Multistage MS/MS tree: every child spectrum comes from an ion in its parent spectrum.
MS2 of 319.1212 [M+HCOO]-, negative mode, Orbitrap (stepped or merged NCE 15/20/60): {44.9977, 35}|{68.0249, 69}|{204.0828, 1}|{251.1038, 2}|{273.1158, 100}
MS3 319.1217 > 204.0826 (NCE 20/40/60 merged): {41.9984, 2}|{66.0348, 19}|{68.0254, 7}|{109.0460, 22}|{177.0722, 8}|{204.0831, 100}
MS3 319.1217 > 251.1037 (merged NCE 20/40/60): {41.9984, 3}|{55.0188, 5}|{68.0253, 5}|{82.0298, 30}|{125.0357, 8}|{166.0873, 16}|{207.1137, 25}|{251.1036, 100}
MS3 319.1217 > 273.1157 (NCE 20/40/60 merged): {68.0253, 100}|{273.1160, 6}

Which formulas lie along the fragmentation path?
C15H16FN4O3- -(C3H5N3O2)-> C12H11FNO-
C15H16FN4O3- -(CH2O2)-> C14H14FN4O-
1. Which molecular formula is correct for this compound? C14H15FN4O
2. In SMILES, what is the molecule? Cc1cc(C(=O)NC2CC(n3cncn3)C2)ccc1F
